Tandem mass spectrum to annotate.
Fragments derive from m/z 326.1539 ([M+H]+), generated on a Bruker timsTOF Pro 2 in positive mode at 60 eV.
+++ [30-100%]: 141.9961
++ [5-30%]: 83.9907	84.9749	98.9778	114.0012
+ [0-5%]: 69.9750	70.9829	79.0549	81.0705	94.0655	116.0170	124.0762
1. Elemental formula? C15H23N3O3S
2. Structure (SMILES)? C1CN(C2CC(NC(=O)c3cc(OC)ns3)C2(C)C)CCO1
